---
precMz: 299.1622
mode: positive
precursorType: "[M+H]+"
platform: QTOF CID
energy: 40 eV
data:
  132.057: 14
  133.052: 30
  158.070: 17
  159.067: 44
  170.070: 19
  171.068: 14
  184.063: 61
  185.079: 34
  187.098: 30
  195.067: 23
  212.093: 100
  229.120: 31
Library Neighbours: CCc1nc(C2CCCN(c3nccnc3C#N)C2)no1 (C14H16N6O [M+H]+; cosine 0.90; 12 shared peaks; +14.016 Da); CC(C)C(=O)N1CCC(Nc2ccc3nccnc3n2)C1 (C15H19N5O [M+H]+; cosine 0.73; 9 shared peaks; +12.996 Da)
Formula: C15H18N6O
Fragments: 229.120 C11H13N6+; 212.093 C11H10N5+; 159.067 C8H7N4+
Smiles: CC(C)c1nc(C2CCCN(c3nccnc3C#N)C2)no1
